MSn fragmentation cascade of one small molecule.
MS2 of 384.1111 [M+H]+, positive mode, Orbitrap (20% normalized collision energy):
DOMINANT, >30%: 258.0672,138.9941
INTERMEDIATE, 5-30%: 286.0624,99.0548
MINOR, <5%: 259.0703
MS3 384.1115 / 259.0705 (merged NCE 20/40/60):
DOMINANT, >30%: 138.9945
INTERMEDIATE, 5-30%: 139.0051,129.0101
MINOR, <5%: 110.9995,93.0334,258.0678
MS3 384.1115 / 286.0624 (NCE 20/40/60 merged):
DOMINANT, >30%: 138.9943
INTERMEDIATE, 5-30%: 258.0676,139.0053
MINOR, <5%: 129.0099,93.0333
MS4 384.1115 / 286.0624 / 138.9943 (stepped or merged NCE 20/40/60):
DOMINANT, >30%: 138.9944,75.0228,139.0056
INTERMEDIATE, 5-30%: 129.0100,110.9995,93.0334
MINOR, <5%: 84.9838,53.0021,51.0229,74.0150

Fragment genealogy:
C20H19ClN3O3+, minus C4H6N2O gives C16H13ClNO2+, minus C9H9NO gives C7H4ClO+
Q: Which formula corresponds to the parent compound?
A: C20H18ClN3O3
Q: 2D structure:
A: c1(C(=O)NC(Cc2ccccc2)C(=O)Nc2cc(C)on2)ccccc1Cl
